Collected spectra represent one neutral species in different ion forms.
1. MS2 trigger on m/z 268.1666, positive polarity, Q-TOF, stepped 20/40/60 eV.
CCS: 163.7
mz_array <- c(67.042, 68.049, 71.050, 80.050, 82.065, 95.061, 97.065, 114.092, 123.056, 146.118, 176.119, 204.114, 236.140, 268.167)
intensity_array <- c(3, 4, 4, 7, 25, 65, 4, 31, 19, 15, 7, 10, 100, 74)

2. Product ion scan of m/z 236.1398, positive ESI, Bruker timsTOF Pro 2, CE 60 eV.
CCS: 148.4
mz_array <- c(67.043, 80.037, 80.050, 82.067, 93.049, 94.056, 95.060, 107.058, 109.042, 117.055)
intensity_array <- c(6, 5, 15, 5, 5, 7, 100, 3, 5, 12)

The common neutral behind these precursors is 267.1593 from 268.1666 as [M+H]+; 267.1587 from 236.1398 as [M+H-CH3OH]+.
Formula	C13H21N3O3
Fragments	from the [M+H-CH3OH]+ precursor, 95.060 C5H7N2+, 80.050 C5H6N+, 80.037 C4H4N2+, 67.043 C4H5N+
Smiles	COCC1CC(OC)CN1C(=O)Cc1ccnn1C
